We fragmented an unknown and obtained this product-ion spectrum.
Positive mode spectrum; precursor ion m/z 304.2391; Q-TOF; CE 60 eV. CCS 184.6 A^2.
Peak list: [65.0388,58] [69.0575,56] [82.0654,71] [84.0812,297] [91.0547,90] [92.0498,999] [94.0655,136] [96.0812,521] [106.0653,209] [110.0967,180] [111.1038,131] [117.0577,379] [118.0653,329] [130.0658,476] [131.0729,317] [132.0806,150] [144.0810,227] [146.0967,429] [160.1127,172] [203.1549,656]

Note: [M+H]+ assumed; M = 304.2391 - 1.0073 = 303.2318 Da.
There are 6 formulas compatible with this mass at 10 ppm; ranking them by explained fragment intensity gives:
C18H29N3O +2.5 ppm, 100%
C11H26FN9 +7.6 ppm, 48%
C16H34NO2P -2.9 ppm, 33%
C15H30FN3O2 -1.3 ppm, 21%
C15H33N3OS -8.6 ppm, 21%
The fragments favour C18H29N3O (+2.5 ppm; RDBE 6).
Given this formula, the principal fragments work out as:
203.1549 C13H19N2+, loss of C5H11NO
146.0967 C10H12N+, loss of C8H18N2O
130.0658 C9H8N+, loss of C9H22N2O
118.0653 C8H8N+, loss of C10H22N2O
117.0577 C8H7N+, loss of C10H23N2O
96.0812 C6H10N+, loss of C12H20N2O
92.0498 C6H6N+, loss of C12H24N2O
Conclusion: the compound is CC(C)CNC(=O)C(C)N1CCC(Cc2cccnc2)CC1, formula C18H29N3O.
